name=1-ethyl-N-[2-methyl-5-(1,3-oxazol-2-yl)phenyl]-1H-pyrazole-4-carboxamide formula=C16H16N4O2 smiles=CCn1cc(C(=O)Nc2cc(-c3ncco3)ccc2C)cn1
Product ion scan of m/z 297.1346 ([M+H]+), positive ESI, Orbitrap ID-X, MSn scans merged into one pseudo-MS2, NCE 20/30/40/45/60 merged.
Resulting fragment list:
95.0239  100; 123.0551  33; 97.0759  14; 201.0658  14; 69.0447  10; 68.0130  7; 297.1345  7
